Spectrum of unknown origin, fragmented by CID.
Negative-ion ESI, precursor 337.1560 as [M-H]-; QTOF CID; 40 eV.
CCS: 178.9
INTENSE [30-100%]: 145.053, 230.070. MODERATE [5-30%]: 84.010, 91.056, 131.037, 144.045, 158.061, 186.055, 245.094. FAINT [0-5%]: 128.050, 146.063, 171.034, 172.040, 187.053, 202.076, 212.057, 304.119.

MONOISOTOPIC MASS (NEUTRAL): 338.1630
Parent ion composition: C20H21N2O3-
Assignment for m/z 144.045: C9H6NO-
Assigned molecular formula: C20H22N2O3
Which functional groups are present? amide; alcohol; methoxy; benzene ring; indole
Q: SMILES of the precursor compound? COc1ccc2[nH]cc(CC(=O)NCC(O)Cc3ccccc3)c2c1
